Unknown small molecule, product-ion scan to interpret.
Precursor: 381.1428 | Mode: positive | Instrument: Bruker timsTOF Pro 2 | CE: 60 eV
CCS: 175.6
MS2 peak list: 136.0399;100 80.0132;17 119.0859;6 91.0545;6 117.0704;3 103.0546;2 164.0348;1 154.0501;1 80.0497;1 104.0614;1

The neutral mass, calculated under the [M+H]+ assumption, is 381.1428 - 1.0073 = 380.1355 Da.
Taking C19H19F3N2O3 from the 127 candidates at 10 ppm (+2.0 ppm error, RDBE 10).
How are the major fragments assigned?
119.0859 C9H11+, loss of C10H9F3N2O3
117.0704 C9H9+, loss of C10H11F3N2O3
91.0545 C7H7+, loss of C12H13F3N2O3; benzyl/tropylium
80.0132 C4H2NO+, loss of C15H18F3NO2
Cleaved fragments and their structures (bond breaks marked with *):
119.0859 *CCc1ccc(C)cc1
117.0704 *CCc1ccc(C)cc1
91.0545 *c1ccc(C)cc1
All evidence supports C19H19F3N2O3 with the connectivity C(F)(F)(F)CN(CCc1ccc(C)cc1)C(=O)c1ccc2c(n1)OCCO2.
